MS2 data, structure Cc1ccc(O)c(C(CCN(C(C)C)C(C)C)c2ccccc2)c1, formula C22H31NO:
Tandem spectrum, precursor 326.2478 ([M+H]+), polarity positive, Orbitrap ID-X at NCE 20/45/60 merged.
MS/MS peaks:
Major, above 30% of base peak: 72.0804 [C4H10N+], 121.0645 [C8H9O+], 147.0802 [C10H11O+], 197.0960 [C14H13O+], 326.2478 [C22H32NO+]
Moderate, 5-30%: 60.0805 [C3H10N+], 91.0539 [C7H7+], 93.0695 [C7H9+], 117.0696 [C9H9+], 119.0853 [C9H11+], 179.0856 [C14H11+], 182.0727 [C13H10O+], 284.2013 [C19H26NO+]
Minor, below 5%: 55.0176, 102.1275 [C6H16N+], 105.0695 [C8H9+], 115.0539 [C9H7+], 129.0695 [C10H9+], 154.0776 [C12H10+], 169.1010 [C13H13+]
